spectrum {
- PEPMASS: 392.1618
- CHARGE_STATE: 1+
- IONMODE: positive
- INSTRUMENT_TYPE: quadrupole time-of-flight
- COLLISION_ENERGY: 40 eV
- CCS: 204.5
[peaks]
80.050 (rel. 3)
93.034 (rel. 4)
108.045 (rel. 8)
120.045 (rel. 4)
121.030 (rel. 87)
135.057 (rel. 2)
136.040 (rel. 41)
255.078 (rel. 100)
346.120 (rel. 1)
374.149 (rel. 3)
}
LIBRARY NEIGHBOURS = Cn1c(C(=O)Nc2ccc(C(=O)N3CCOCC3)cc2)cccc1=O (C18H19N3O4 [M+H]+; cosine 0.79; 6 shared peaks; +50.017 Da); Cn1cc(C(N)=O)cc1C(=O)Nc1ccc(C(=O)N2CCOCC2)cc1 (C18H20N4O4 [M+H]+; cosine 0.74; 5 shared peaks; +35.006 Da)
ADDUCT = [M+H]+
NEUTRAL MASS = 391.1532
CANDIDATE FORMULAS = C10H24F3N9S2 (-0.8 ppm), C22H21N3O4 (+3.4 ppm), C11H27ClFN7O3S (-6.0 ppm); 113 CHNOPSFCl formulas within 10 ppm
FORMULA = C22H21N3O4
FRAGMENTS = 255.078 C14H11N2O3+, 136.040 C7H6NO2+, 121.030 C7H5O2+
SMILES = CCOc1ccc(NC(=O)c2ccc(NC(=O)c3ccn(C)c(=O)c3)cc2)cc1
